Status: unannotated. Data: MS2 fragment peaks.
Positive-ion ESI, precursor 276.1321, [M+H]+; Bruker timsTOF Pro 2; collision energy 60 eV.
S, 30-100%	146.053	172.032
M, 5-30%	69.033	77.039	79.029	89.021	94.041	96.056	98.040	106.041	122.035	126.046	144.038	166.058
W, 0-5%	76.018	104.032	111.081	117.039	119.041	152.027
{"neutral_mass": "275.1245", "precursor_ion": "C12H17F3N3O+", "fragments": "172.032 C6H4F2N3O+; 166.058 C5H7F3N3+; 126.046 C5H5FN3+; 122.035 C5H4N3O+; 106.041 C5H4N3+; 79.029 C4H3N2+; 77.039 C6H5+; 69.033 C4H5O+", "formula": "C12H16F3N3O", "rdbe": "5", "smiles": "Cc1c(C(F)(F)F)n[nH]c1NC(=O)CC(C)C1CC1"}
